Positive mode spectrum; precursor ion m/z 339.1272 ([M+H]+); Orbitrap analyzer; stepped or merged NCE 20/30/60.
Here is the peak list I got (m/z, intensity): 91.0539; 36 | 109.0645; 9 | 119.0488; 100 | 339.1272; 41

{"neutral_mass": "338.1201", "precursor_ion": "C18H19N4OS+", "fragments": "119.0488 C8H7O+, 91.0539 C7H7+", "formula": "C18H18N4OS", "rdbe": "12", "groups": "amide, aniline nitrogen, benzene ring, thiophene, pyrimidine", "smiles": "c1(NNC(=O)c2ccccc2C)ncnc2sc3c(c12)CCCC3"}
